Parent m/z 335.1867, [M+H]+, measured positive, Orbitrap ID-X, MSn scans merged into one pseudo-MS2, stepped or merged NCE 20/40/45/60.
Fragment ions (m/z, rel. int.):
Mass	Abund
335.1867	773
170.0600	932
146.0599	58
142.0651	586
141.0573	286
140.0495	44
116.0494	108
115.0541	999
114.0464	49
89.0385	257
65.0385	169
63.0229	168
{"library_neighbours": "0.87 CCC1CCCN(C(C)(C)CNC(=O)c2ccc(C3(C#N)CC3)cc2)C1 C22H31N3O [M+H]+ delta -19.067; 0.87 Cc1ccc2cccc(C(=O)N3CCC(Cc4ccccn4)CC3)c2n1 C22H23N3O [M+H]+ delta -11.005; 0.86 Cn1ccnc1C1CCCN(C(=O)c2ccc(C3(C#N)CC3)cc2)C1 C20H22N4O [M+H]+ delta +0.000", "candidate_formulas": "C20H22N4O (+0.2 ppm), C14H27ClF4N2 (-1.4 ppm), C8H25F2N8O2P (-3.6 ppm), C9H25ClF2N8O (-4.1 ppm), C13H19FN10 (+4.8 ppm); 17 CHNOPSFCl formulas within 5 ppm", "formula": "C20H22N4O", "fragments": "170.0600 C11H8NO+, 142.0651 C10H8N+, 141.0573 C10H7N+, 89.0385 C7H5+, 65.0385 C5H5+", "smiles": "Cn1cncc1C1CCN(C(=O)c2ccc(-n3cccc3)cc2)CC1"}
